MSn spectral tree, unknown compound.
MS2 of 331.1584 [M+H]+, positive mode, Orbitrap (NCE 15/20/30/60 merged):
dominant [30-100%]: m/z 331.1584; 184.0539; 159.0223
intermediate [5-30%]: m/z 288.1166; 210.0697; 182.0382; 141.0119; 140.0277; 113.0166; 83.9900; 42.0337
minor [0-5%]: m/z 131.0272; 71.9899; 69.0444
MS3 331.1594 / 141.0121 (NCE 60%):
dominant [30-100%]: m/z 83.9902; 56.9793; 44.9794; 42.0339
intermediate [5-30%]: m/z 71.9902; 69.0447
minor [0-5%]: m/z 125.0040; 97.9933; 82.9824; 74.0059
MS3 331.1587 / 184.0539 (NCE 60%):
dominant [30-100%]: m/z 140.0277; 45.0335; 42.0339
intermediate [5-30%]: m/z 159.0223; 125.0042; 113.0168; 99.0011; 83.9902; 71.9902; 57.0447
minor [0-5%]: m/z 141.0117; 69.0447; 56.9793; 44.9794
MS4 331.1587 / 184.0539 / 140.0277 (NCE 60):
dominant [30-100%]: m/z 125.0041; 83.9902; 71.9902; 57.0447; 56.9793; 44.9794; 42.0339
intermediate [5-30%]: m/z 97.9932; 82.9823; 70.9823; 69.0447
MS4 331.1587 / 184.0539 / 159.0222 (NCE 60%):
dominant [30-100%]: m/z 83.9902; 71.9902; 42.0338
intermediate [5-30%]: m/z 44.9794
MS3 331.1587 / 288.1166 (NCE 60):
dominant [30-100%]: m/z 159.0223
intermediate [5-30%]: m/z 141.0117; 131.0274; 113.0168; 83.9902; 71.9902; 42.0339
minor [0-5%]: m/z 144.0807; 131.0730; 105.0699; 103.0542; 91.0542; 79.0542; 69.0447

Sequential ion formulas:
C17H23N4OS+, minus C12H18N2 gives C5H5N2OS+
C17H23N4OS+, minus C10H13N gives C7H10N3OS+, minus C2H4O gives C5H6N3S+
C17H23N4OS+, minus C2H5N gives C15H18N3OS+
Which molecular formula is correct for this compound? C17H22N4OS. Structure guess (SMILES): CNc1nc(C(=O)N2CCN(c3cccc(C)c3C)CC2)cs1.
